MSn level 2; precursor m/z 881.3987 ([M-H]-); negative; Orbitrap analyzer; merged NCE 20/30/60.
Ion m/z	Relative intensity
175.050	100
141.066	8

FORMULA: C49H54N8O8
SMILES: N1(C(=O)C(NC(=O)OC)C(C)C)C(C)CCC1c1nc2c(ccc3cc4c(cc32)OCc2cc(-c3cnc(C5CC(COC)CN5C(=O)C(NC(=O)OC)c5ccccc5)[nH]3)ccc2-4)[nH]1
NAME: Velpatasvir
